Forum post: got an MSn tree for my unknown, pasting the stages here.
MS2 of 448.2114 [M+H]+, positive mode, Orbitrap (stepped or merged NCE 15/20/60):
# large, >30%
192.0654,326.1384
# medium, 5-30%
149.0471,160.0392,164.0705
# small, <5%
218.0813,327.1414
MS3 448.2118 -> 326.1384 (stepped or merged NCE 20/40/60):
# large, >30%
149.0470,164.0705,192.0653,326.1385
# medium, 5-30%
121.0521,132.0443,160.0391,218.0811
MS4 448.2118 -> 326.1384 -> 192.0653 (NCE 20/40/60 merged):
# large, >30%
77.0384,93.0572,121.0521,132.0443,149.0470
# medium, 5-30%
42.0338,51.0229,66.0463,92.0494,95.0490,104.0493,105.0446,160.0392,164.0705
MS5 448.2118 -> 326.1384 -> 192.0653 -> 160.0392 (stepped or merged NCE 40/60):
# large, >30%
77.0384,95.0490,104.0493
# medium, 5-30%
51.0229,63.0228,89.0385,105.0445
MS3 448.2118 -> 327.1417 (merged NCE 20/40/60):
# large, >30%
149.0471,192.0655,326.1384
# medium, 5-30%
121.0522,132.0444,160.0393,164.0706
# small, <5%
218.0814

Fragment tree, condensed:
C27H30NO5+ -(C8H10O)-> C19H20NO4+ -(C9H10O)-> C10H10NO3+ -(CH4O)-> C9H6NO2+
1. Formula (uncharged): C27H29NO5
2. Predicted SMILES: c1cc(C2CC(=O)C3=C(C2)NC(C)=C(C(=O)OC)C3c2ccc(OCC)cc2)ccc1OC
3. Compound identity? methyl 4-(4-ethoxyphenyl)-7-(4-methoxyphenyl)-2-methyl-5-oxo-1,4,5,6,7,8-hexahydroquinoline-3-carboxylate
